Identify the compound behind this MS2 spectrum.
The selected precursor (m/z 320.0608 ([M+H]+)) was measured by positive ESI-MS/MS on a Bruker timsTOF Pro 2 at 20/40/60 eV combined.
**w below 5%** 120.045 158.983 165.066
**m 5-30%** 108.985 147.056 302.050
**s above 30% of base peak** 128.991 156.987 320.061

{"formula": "C15H11ClFN3O2", "smiles": "Cc1oc2ncnc(NC(=O)c3ccc(F)cc3Cl)c2c1C"}
